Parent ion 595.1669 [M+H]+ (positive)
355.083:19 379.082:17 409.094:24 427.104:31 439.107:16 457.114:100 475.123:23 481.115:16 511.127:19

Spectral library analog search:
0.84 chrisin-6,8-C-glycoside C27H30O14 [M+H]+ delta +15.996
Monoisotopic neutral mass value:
594.1585
Elemental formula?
C27H30O15
Annotated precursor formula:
C27H31O15+
Label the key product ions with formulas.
457.114 C23H21O10+; 427.104 C22H19O9+; 409.094 C22H17O8+
What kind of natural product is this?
Shikimates and Phenylpropanoids; Flavonoids
Structural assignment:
c1cc(-c2cc(=O)c3c(O)c(C4OC(CO)C(O)C(O)C4O)c(O)c(C4OC(CO)C(O)C(O)C4O)c3o2)ccc1O
Compound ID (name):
Vicenin 2
Instrument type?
Orbitrap ID-X
Energy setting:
NCE 20
